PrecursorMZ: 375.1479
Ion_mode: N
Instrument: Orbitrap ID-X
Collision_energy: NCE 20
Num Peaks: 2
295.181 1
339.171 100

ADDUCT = [M+Cl]-
CANDIDATE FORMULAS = C20H24N2O3 (-0.6 ppm), C15H25ClN6O (+1.9 ppm), C20H27ClF2 (+4.6 ppm); 19 CHNOPSFCl formulas within 5 ppm
FORMULA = C20H24N2O3
FRAGMENTS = 339.171 C20H23N2O3-
NEUTRAL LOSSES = ClH (hydrogen chloride) to 339.171
SMILES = C(C(=O)O)C(C)(C)CC(=O)Nc1cccc(CCc2ccncc2)c1
